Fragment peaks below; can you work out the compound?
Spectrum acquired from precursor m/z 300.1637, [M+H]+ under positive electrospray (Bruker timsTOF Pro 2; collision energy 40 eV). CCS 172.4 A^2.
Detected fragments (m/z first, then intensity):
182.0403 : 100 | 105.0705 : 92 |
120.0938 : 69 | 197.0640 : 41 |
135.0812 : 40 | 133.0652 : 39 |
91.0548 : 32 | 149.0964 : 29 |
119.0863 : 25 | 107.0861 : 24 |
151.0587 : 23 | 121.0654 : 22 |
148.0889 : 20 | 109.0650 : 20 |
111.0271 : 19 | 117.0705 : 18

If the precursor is [M+H]+, then M = 300.1637 - 1.0073 = 299.1564 Da.
Neutral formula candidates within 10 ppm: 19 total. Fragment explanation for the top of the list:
C13H19F2N5O +2.2 ppm, 77%
C15H25NO3S +3.0 ppm, 100%
C16H18FN5 +6.0 ppm, 70%
C12H21N5O4 -9.8 ppm, 77%
Annotation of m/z 182.0403 as C9H10O2S+ requires C15H25NO3S; C12H21N5O4 cannot supply it.
Consensus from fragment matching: C15H25NO3S (+3.0 ppm error, RDBE 4).
Interpretation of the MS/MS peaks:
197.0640 C10H13O2S+, loss of C5H13NO
182.0403 C9H10O2S+, loss of C6H16NO
135.0812 C9H11O+, loss of C6H15NO2S
133.0652 C9H9O+, loss of C6H17NO2S
120.0938 C9H12+, loss of C6H14NO3S
105.0705 C8H9+, loss of C7H17NO3S
91.0548 C7H7+, loss of C8H19NO3S; benzyl/tropylium
Likely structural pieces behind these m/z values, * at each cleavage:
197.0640 *c1cc(C)c(C(C)C)cc1S(*)(=O)=O
135.0812 *c1cc(*)c(OCC)cc1C
133.0652 *c1cc(*)c(OCC)cc1C
Result: 2-ethoxy-4-methyl-5-(propan-2-yl)-N-propylbenzene-1-sulfonamide | C15H25NO3S | CCCNS(=O)(=O)c1cc(C(C)C)c(C)cc1OCC
